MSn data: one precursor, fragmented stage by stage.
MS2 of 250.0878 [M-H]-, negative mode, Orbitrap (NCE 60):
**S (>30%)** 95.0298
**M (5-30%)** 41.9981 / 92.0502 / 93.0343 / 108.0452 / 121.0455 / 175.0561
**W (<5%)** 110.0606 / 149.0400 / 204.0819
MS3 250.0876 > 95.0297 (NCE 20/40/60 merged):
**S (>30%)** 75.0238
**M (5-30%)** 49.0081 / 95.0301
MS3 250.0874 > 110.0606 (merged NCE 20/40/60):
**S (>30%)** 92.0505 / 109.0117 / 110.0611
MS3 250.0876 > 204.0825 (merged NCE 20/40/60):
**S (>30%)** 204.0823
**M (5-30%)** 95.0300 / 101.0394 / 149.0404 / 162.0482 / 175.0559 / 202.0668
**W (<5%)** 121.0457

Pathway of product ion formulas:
C13H13FNO3- -(C7H9NO3)-> C6H4F-
C13H13FNO3- -(C7H5FO2)-> C6H8NO-
C13H13FNO3- -(CH2O2)-> C12H11FNO-
1. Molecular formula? C13H14FNO3
2. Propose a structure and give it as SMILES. O=C(O)C1CCN(C(=O)c2ccc(F)cc2)CC1
